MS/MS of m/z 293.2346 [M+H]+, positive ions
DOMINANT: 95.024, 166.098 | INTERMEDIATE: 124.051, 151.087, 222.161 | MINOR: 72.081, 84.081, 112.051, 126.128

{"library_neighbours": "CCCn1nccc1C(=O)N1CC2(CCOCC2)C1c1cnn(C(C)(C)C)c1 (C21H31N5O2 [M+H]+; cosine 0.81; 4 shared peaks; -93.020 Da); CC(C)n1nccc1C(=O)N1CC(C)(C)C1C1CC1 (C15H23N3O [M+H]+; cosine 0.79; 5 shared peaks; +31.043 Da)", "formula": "C16H28N4O", "fragments": "222.161 C12H20N3O+; 166.098 C8H12N3O+; 151.087 C8H11N2O+; 124.051 C5H6N3O+; 95.024 C4H3N2O+", "groups": "amide, tertiary amine, pyrrolidine, pyrazole", "smiles": "CC(CNC(=O)c1cnn(C(C)(C)C)c1)CN1CCCC1", "name": "1-tert-butyl-N-[2-methyl-3-(pyrrolidin-1-yl)propyl]-1H-pyrazole-4-carboxamide", "instrument": "Bruker timsTOF Pro 2", "collision_energy": "40 eV", "ccs": "178.7"}
